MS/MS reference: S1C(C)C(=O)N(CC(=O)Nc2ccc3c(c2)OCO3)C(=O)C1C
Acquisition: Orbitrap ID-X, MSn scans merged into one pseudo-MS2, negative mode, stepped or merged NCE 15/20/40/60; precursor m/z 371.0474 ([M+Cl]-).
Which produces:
115.022 2 C5H7OS-
124.040 10 C6H6NO2-
134.025 3 C7H4NO2-
138.056 11 C7H8NO2-
164.035 3 C8H6NO3-
219.041 26 C10H7N2O4-
224.038 3
279.044 7 C12H11N2O4S-
301.083 100 C15H13N2O5-
335.071 53 C15H15N2O5S-
371.048 12
